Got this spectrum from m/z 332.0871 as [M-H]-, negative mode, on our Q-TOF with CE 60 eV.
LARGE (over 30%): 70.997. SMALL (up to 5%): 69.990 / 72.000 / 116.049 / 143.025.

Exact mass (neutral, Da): 333.0936
Report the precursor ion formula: C19H14N3OS-
What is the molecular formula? C19H15N3OS
Which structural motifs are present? amide; nitrile; benzene ring; thiazole
Proposed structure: Cc1nc(Cc2ccccc2)sc1C(=O)Nc1cccc(C#N)c1
